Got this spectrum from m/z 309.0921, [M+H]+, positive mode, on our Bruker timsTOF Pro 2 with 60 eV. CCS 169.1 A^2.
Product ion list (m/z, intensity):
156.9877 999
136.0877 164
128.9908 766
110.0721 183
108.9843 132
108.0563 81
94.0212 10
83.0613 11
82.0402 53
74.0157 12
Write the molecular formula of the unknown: C14H14ClFN4O. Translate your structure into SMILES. CC(NC(=O)c1ccc(F)cc1Cl)c1nnc2n1CCC2.
